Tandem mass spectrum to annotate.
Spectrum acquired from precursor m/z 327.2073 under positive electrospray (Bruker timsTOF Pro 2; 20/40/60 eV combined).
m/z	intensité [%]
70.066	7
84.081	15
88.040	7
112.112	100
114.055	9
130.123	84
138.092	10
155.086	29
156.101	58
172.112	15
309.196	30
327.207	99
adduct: [M+H]+
fragments: 309.196 C20H25N2O+; 156.101 C8H14NO2+; 155.086 C12H11+; 130.123 C7H16NO+; 112.112 C7H14N+
neutral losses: H2O (water) to 309.196
diagnostic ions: 84.081 = tetrahydropyridinium (piperidine type)
formula: C20H26N2O2
smiles: CC(O)C1CCCN(C(=O)NCCc2ccc3ccccc3c2)C1
